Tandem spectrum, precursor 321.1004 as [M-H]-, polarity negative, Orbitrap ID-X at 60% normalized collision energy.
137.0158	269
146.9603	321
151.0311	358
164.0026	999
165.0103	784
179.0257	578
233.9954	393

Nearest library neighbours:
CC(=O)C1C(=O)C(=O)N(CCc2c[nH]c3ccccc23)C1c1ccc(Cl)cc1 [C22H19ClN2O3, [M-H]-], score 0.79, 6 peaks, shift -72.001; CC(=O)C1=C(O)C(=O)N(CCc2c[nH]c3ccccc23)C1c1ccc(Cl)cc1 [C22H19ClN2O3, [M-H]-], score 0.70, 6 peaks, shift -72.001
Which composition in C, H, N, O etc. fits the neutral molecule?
C16H19ClN2O3
SMILES:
C1(C(C)=O)=C(O)C(=O)N(CCN(C)C)C1c1ccc(Cl)cc1
Which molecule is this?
4-Acetyl-5-(4-chloro-phenyl)-1-(2-dimethylamino-ethyl)-3-hydroxy-1,5-dihydro-pyrrol-2-one
